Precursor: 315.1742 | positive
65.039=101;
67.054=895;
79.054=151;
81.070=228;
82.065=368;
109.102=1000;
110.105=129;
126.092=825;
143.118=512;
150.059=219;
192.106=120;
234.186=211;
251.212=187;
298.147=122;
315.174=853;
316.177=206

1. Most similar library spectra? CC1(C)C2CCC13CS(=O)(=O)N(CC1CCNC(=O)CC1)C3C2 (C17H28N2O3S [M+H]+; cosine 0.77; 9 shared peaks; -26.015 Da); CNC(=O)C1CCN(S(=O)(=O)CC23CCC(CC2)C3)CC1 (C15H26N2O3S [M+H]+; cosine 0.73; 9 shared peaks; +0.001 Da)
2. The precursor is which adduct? [M+H]+
3. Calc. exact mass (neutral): 314.1664
4. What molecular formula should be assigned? C15H26N2O3S
5. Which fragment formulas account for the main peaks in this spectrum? 126.092 C7H12NO+; 109.102 C8H13+; 67.054 C5H7+
6. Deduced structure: NC(=O)CC1CCN(S(=O)(=O)CCC2CC2C2CC2)CC1
7. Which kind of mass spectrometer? Bruker timsTOF Pro 2
8. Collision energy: 20/40/60 eV combined
9. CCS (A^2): 171.8
